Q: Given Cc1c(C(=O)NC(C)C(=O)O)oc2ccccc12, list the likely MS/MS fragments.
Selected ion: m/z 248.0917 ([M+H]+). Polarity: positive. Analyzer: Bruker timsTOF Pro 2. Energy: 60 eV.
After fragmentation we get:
over 30%: 77.039 [C6H5+] 103.055 [C8H7+] | 5 to 30%: 102.047 [C8H6+] 115.055 [C9H7+] 131.051 [C9H7O+] 159.045 [C10H7O2+] | up to 5%: 89.039 [C7H5+]
